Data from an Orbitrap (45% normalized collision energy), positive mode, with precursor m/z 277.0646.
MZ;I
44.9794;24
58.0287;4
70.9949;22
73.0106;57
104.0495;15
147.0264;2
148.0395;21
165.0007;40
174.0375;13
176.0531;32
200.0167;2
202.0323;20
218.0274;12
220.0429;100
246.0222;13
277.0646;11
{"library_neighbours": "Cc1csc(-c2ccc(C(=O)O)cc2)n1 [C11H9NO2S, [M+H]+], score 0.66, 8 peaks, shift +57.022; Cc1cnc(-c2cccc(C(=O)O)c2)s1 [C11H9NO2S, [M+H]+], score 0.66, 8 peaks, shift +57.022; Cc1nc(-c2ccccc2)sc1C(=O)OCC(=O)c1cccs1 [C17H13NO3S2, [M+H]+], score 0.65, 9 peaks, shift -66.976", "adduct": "[M+H]+", "neutral_mass": "276.0569", "formula": "C13H12N2O3S", "fragments": "220.0429 C11H10NO2S+; 202.0323 C11H8NOS+; 176.0531 C10H10NS+", "smiles": "s1c(-c2cccc(C(=O)O)c2)nc(C)c1C(=O)NC"}
